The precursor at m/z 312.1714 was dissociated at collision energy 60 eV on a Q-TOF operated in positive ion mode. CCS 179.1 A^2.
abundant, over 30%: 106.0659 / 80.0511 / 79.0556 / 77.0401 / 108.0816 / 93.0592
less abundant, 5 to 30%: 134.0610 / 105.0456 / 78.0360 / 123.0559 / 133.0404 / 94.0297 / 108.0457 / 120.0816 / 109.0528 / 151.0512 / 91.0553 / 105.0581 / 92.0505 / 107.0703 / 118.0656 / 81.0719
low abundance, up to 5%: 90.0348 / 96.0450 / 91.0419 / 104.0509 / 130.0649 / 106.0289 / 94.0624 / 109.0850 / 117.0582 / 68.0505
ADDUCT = [M+H]+
FRAGMENTS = 108.0816 C7H10N+; 106.0659 C7H8N+; 93.0592 C6H7N+; 80.0511 C5H6N+; 77.0401 C6H5+
FORMULA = C18H21N3O2
GROUPS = amide; pyridine
SMILES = O=C(NCc1ccnc(OCC2CC2)c1)c1cccn1C1CC1
